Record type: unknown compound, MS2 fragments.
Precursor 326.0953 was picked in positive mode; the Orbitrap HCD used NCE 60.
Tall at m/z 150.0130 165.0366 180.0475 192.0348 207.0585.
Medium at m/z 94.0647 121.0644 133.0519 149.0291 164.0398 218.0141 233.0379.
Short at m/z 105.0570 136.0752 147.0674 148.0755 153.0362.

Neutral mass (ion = [M+H]+): 326.0953 - 1.0073 = 325.0880 Da.
Accurate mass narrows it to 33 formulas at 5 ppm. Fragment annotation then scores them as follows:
C17H15N3O2S -1.5 ppm, 100%
C8H17FN7O2PS -1.8 ppm, 100%
C9H17ClFN7OS -2.3 ppm, 100%
C12H15F4N3OS +2.5 ppm, 94%
C14H16FN3O3S -5.0 ppm, 100%
Tie-break: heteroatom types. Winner C17H15N3O2S (-1.5 ppm, RDBE 12); runner-up C14H16FN3O3S needs more element kinds.
Main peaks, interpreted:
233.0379 C11H9N2O2S+, loss of C6H7N
218.0141 C10H6N2O2S+, loss of C7H10N
207.0585 C10H11N2OS+, loss of C7H5NO
192.0348 C9H8N2OS+, loss of C8H8NO
164.0398 C8H8N2S+, loss of C9H8NO2
Formula C17H15N3O2S - structure COc1ccc(-c2csc(NC(=O)Nc3ccccc3)n2)cc1.
